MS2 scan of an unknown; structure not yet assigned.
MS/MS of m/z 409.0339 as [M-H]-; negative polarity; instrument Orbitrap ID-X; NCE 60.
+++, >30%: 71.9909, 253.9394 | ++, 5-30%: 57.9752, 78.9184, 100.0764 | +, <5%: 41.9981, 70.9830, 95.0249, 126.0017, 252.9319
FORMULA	C16H19BrN4O2S
SMILES	CC(C)(C)C(=O)NCCC(=O)Nc1nc(-c2ccc(Br)cn2)cs1
